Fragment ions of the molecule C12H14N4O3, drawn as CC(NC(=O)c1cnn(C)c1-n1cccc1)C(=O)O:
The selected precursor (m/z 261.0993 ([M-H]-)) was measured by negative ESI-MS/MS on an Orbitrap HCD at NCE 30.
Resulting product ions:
30-100%:
66.0344 [C4H4N-],79.0297 [C4H3N2-]
5-30%:
41.9981 [CNO-],64.0062,93.0453 [C5H5N2-],97.0403,114.0193 [C4H4NO3-],146.0720 [C8H8N3-],150.0669 [C7H8N3O-],261.0993 [C12H13N4O3-]
0-5%:
71.0133 [C3H3O2-]
